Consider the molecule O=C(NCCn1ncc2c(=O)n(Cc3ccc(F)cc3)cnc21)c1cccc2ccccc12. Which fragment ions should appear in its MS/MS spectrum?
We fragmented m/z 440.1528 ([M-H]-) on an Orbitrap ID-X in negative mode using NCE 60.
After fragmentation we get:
Peak: 243.069 / 894 <C12H8FN4O->
Peak: 189.047 / 146
Peak: 134.023 / 1000 <C5H2N4O->
